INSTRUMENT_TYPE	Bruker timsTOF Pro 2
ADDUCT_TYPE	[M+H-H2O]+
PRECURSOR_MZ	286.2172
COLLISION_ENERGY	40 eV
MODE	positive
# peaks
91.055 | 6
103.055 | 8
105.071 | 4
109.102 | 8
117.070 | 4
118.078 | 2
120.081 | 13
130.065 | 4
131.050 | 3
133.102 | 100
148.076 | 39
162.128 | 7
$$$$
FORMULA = C19H29NO2
SMILES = CC(C)c1cccc(CC(=O)NCC2(O)CCCC2(C)C)c1
